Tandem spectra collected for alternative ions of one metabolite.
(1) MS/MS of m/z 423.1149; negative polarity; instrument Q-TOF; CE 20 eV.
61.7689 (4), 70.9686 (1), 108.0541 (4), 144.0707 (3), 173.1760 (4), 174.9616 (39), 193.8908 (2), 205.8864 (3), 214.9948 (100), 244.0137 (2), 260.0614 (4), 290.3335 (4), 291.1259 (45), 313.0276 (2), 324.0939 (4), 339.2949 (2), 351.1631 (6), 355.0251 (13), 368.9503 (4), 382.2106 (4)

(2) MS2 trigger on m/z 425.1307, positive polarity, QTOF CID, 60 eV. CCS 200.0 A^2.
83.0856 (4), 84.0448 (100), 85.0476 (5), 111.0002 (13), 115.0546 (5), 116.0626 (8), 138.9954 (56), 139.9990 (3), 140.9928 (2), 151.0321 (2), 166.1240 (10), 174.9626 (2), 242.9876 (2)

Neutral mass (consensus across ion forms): 424.1222 from 423.1149 as [M-H]-, 424.1234 from 425.1307 as [M+H]+
1. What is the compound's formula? C20H25ClN2O4S
2. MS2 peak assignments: from the [M-H]- precursor, 214.9948 C9H8ClO2S-, 174.9616 C6H4ClO2S-
3. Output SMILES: O=C1CC(NC(=O)C2(S(=O)(=O)c3ccc(Cl)cc3)CC2)CN1C1CCCCC1
